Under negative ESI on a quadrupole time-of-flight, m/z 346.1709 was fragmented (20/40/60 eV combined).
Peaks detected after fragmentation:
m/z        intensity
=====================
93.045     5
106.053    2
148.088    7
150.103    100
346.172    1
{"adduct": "[M-H]-", "formula": "C17H25N5OS", "smiles": "Cc1nc(CC(C)C)c(NC(=O)N2CCC(c3c[nH]cn3)CC2)s1"}
